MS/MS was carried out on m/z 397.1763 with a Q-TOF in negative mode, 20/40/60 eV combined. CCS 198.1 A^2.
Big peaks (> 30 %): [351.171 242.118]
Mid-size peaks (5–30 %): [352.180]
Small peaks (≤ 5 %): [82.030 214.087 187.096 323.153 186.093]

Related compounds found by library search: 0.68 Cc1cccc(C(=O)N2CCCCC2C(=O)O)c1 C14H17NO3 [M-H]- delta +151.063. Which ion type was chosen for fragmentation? [M+HCOO]-. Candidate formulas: C21H24N2O3 (-1.7 ppm), C11H25FN8O2S (-6.9 ppm), C17H28N4S2 (+7.3 ppm), C16H30FO5P (-9.6 ppm); 47 CHNOPSFCl formulas within 10 ppm. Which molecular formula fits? C21H24N2O3. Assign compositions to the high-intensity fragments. 352.180 C21H24N2O3-; 351.171 C21H23N2O3-; 242.118 C15H16NO2-; 82.030 C4H4NO-. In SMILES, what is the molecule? O=C(NCC1(c2ccccc2)CCC1)C1CC(=O)N(Cc2ccco2)C1.
